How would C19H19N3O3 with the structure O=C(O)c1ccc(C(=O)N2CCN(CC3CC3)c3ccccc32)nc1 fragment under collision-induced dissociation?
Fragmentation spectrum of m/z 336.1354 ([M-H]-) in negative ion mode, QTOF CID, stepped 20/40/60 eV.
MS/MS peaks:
big peaks, 30-100%:
292.146
mid-size peaks, 5-30%:
131.062	132.069	187.124	336.136
small peaks, 0-5%:
122.025
CCS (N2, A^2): 192.8
